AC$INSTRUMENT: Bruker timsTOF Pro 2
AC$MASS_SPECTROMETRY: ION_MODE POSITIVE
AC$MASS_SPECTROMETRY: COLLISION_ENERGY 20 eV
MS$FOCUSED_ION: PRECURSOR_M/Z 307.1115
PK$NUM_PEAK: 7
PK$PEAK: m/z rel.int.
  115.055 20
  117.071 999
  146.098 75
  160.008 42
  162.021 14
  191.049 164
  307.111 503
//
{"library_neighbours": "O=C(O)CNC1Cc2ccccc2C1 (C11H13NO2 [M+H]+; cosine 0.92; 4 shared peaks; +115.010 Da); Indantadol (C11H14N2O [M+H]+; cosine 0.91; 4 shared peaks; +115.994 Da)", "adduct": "[M+H]+", "neutral_mass": "306.1038", "formula": "C15H18N2O3S", "precursor_ion": "C15H19N2O3S+", "fragments": "160.008 C5H6NO3S+, 146.098 C10H12N+, 117.071 C9H9+", "groups": "sulfonamide, benzene ring", "smiles": "Cc1noc(C)c1S(=O)(=O)N(C)C1Cc2ccccc2C1"}
